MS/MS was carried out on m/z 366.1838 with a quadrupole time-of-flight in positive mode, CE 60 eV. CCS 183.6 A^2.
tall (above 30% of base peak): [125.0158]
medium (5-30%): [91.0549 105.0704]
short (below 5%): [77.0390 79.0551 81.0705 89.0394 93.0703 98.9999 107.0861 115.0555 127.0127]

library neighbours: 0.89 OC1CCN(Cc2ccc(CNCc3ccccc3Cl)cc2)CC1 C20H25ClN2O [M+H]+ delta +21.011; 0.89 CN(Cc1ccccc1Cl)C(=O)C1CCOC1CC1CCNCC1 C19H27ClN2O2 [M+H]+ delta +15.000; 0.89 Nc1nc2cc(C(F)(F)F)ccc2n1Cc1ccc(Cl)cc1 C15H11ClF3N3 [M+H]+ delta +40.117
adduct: [M+H]+
formula: C20H28ClNO3
smiles: C(c1ccccc1Cl)C(C)C(=O)NCC1CCC2(CCOCC2)C1O
